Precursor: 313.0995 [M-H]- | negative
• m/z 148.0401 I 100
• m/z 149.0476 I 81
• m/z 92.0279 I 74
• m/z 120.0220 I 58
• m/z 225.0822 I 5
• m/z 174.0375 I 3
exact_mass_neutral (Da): 314.1067
Molecular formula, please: C17H15FN2O3
What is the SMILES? N#Cc1cc(F)ccc1COc1ccc(C(=O)NCCO)cc1
Instrument: Bruker timsTOF Pro 2
Which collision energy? 20/40/60 eV combined
CCS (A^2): 181.8
